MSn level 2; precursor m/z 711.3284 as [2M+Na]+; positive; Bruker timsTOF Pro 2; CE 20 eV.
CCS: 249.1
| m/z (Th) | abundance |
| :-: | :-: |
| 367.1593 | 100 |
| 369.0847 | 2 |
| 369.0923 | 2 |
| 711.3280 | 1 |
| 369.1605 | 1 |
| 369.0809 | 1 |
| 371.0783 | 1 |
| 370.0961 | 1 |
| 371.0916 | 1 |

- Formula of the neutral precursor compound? C17H23F3N2O2
- Formula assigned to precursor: C34H46F6N4NaO4+
